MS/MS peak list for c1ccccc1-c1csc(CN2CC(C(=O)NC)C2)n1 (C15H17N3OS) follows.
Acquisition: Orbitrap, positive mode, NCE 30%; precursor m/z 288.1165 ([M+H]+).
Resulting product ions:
BIG PEAKS [above 30% of base peak]	174.0373 [C10H8NS+]; 127.0865 [C6H11N2O+]
MID-SIZE PEAKS [5-30%]	203.0638 [C11H11N2S+]; 68.0495 [C4H6N+]; 42.0339 [C2H4N+]
SMALL PEAKS [below 5%]	288.1169 [C15H18N3OS+]; 162.0373 [C9H8NS+]; 134.0186; 98.0600 [C5H8NO+]; 86.0600 [C4H8NO+]; 70.0651 [C4H8N+]; 58.0288 [C2H4NO+]; 44.0495 [C2H6N+]
